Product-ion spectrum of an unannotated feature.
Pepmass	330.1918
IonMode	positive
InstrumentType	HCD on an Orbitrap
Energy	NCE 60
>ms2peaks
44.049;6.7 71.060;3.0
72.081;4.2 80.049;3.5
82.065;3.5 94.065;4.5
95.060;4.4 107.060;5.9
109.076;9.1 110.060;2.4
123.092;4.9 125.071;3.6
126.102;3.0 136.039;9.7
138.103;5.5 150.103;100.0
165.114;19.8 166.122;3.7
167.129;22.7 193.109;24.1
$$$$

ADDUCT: [M+H]+
NEUTRAL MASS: 329.1852
FRAGMENTS: 193.109 C9H13N4O+, 167.129 C8H15N4+, 150.103 C8H12N3+
FORMULA: C17H23N5O2
GROUPS: urea, benzene ring, pyrimidine
SMILES: CCOc1ccccc1NC(=O)NCc1cc(C)nc(N(C)C)n1
